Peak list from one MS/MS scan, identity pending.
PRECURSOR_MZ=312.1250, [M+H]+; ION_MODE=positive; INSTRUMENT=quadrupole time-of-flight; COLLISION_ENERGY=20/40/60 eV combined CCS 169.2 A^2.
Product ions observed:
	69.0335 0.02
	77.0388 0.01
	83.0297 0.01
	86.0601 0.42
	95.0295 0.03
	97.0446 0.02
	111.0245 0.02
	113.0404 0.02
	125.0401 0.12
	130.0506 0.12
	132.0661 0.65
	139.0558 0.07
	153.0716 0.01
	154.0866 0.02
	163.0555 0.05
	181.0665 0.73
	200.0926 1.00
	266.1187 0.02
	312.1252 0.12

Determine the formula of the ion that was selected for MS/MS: C15H19FNO5+. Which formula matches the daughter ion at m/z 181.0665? C10H10FO2+. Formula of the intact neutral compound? C15H18FNO5. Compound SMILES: O=C(O)C1COCCN1C(=O)CCCOc1ccccc1F.
